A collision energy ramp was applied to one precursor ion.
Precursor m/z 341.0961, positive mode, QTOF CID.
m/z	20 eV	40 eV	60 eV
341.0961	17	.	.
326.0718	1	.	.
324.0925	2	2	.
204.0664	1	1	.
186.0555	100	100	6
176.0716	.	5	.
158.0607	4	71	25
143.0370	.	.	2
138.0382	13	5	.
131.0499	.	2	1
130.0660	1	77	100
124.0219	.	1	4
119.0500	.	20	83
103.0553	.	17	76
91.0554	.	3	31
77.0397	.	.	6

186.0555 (C11H8NO2+) is most intense at low collision energy but is overtaken by 130.0660 (C9H8N+) at high collision energy.
{"adduct": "[M+H]+", "fragments": "186.0555 C11H8NO2+; 158.0607 C10H8NO+; 138.0382 C7H8NS+; 130.0660 C9H8N+; 91.0554 C7H7+", "formula": "C18H16N2O3S", "smiles": "Cc1ccc(-c2ocnc2C(=O)Nc2ccc(S(C)=O)cc2)cc1"}
